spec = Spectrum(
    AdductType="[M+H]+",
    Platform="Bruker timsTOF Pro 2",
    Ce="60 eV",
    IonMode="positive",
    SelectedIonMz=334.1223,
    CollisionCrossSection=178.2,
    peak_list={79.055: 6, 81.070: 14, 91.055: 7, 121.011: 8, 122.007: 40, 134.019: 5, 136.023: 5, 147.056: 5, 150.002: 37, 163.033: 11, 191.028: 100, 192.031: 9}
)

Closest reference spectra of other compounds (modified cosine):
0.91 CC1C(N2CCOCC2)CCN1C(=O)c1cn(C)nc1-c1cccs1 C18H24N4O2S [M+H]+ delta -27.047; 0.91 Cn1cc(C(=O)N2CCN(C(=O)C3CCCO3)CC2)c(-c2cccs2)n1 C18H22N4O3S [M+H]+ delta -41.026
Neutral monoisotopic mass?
333.1147
Candidate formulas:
C16H19N3O3S (+0.9 ppm), C13H20FN3O4S (-2.5 ppm), C13H18ClF2N5O (-5.3 ppm), C14H18F3N3OS (+8.3 ppm), C13H23N3O3S2 (-9.2 ppm); 65 CHNOPSFCl formulas within 10 ppm
Suggest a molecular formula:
C16H19N3O3S
Functional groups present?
carboxylic acid, amide, thiophene, pyrazole
Please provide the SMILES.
Cn1cc(C(=O)NC2CCC(C(=O)O)CC2)c(-c2cccs2)n1
